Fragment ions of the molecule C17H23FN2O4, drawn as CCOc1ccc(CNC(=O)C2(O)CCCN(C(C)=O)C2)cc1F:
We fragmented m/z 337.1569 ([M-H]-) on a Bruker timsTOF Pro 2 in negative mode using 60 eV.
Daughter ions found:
89.0029 5
90.0109 9
91.0192 11
94.0299 3
96.0448 2
98.0602 6
110.0171 100
111.0253 22
119.0503 4
138.0360 12
139.0562 14
140.0716 4
204.0452 2
